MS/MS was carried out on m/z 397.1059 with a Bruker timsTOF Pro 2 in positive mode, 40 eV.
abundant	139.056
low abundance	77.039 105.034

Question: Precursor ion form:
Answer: [M+H]+
Question: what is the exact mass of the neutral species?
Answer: 396.0978
Question: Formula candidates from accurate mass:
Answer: C18H21FN2O3S2 (+2.2 ppm), C10H20ClF3N6O3S (+7.1 ppm), C17H21ClN4O3S (-9.3 ppm); 203 CHNOPSFCl formulas within 10 ppm
Question: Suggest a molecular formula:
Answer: C18H21FN2O3S2
Question: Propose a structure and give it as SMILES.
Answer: COc1ccc(CSc2ccc(S(=O)(=O)N3CCCCC3)cn2)cc1F
